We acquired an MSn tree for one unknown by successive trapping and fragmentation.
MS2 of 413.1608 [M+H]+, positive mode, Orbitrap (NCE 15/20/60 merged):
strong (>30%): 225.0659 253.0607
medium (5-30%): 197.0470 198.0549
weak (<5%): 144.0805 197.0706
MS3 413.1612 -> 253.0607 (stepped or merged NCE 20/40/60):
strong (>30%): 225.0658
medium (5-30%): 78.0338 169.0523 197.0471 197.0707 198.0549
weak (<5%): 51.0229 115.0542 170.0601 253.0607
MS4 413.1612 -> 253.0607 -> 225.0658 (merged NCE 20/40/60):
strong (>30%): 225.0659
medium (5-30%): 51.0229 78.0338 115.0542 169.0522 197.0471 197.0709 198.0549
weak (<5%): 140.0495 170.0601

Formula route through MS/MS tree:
C24H21N4O3+ -(C10H12N2)-> C14H9N2O3+ -(CO)-> C13H9N2O2+
formula: C24H20N4O3
smiles: O=C(CN1C(=O)c2cccnc2Oc2ccccc21)NCCc1c[nH]c2ccccc12
